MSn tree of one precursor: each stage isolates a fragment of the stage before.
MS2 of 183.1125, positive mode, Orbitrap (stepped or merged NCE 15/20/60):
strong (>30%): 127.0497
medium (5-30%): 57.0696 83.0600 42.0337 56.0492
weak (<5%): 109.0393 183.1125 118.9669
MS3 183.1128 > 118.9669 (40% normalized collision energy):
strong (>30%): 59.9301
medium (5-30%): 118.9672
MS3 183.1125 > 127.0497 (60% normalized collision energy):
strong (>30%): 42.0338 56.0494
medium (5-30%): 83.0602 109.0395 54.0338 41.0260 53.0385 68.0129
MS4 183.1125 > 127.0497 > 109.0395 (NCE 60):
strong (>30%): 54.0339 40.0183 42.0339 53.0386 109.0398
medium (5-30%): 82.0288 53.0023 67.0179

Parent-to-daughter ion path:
C9H15N2O2+ -(C4H8)-> C5H7N2O2+ -(H2O)-> C5H5N2O+
Adduct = [M+H]+
Formula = C9H14N2O2
Smiles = Cc1c(C(=O)O)cnn1C(C)(C)C
